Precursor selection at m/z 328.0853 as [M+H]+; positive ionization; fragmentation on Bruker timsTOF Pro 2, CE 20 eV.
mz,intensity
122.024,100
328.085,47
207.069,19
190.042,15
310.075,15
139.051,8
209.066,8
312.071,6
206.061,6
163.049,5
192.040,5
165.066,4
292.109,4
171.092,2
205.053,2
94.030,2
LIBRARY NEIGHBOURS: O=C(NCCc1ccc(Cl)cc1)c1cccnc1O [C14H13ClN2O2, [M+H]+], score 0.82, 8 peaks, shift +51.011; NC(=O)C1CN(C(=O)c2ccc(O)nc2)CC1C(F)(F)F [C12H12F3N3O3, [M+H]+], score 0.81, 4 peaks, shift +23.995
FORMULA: C17H14ClN3O2
SMILES: O=C(c1cccnc1O)N1CCn2c(cc3ccc(Cl)cc32)C1
